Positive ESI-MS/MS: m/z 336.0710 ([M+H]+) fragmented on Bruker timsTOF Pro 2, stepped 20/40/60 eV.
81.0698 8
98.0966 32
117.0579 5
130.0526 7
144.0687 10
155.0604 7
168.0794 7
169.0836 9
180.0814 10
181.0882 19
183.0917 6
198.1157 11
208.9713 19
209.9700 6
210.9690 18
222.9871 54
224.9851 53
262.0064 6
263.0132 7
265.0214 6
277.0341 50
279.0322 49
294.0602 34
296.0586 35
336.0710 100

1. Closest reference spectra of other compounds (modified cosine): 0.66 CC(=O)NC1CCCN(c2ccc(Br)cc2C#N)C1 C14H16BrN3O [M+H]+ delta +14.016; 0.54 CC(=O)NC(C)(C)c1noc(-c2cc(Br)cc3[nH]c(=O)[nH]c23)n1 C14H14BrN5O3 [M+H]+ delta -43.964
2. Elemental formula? C15H18BrN3O
3. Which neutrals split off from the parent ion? C2H2O (ketene) to 294.0602
4. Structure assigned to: N-{[1-(4-bromo-2-cyanophenyl)piperidin-3-yl]methyl}acetamide
5. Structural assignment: CC(=O)NCC1CCCN(c2ccc(Br)cc2C#N)C1
